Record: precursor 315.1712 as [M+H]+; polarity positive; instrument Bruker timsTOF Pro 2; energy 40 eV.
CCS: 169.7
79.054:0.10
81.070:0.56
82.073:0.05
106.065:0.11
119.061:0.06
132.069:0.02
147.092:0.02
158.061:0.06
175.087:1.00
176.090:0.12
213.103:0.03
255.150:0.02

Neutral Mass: 314.1630
Candidate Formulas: C9H24FN6O3P (+2.5 ppm), C18H22N2O3 (+2.8 ppm), C13H28FO5P (-6.1 ppm), C15H26N2O3S (-7.9 ppm), C18H25ClF2 (+8.4 ppm); 35 CHNOPSFCl formulas within 10 ppm
Formula: C18H22N2O3
Smiles: COC(=O)C1CCC(Nc2cccc(-c3nc(C)co3)c2)CC1
